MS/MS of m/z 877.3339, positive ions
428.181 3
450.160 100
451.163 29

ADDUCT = [2M+Na]+
FORMULA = C20H24F3N3O4
INSTRUMENT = Bruker timsTOF Pro 2
COLLISION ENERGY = 40 eV
CCS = 269.7
